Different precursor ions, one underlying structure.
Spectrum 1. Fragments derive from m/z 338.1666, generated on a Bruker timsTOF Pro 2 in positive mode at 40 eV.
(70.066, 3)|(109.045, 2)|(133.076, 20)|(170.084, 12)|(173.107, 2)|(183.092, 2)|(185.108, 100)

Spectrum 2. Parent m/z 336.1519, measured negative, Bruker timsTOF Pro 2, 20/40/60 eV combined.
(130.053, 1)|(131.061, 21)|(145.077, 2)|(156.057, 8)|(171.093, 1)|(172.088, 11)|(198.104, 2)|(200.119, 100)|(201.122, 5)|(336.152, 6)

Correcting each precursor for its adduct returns 337.1593 from 338.1666 as [M+H]+; 337.1592 from 336.1519 as [M-H]-.
MolecularFormula: C20H20FN3O. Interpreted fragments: from the [M-H]- precursor, 200.119 C12H14N3-, 172.088 C10H10N3-, 156.057 C9H6N3-, 131.061 C8H7N2-. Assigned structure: Cc1ccc2[nH]c(C3CCCN3C(=O)Cc3ccc(F)cc3)nc2c1. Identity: 2-(4-fluorophenyl)-1-[2-(5-methyl-1H-1,3-benzodiazol-2-yl)pyrrolidin-1-yl]ethan-1-one.
